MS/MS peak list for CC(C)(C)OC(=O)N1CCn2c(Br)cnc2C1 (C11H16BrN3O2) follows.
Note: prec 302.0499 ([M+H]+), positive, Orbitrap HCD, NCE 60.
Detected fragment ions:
mass intensity annotation
44.050 3 C2H6N+
56.049 47 C3H6N+
122.071 7 C6H8N3+
158.955 8 C4H4BrN2+
201.998 100 C6H9BrN3+
245.988 8 C7H9BrN3O2+
